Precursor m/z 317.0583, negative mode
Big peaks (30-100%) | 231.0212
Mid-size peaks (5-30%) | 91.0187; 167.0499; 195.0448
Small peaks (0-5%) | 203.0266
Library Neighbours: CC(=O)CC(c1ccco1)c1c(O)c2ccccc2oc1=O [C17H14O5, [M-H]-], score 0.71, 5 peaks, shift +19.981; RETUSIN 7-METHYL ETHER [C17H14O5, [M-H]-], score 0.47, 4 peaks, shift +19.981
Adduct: [M-H]-
Formula: C17H15ClO4
Smiles: CC(C)(Oc1ccc(C(=O)c2ccc(Cl)cc2)cc1)C(=O)O
Name: Fenofibric acid
Instrument: Orbitrap ID-X
Collision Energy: 60% (normalized)
